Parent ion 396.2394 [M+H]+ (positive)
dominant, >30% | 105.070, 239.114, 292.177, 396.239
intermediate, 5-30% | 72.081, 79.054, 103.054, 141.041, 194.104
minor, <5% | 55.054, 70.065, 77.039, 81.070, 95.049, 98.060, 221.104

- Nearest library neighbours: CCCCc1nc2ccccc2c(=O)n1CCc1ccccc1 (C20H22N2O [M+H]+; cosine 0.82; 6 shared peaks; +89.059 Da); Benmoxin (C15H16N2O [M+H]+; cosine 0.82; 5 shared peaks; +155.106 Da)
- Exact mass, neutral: 395.2321
- Which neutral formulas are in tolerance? C22H29N5O2 (0.0 ppm), C14H33N7O4S (+1.6 ppm), C17H30ClN9 (+2.2 ppm), C21H33NO6 (+3.4 ppm); 18 CHNOPSFCl formulas within 5 ppm
- Provide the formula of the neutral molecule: C22H29N5O2
- Output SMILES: O=C(c1nnc(N2CCC3(CCOC3)C2)n1CCc1ccccc1)N1CCCC1
- Which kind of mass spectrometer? Orbitrap ID-X
- CE: merged NCE 20/45/60
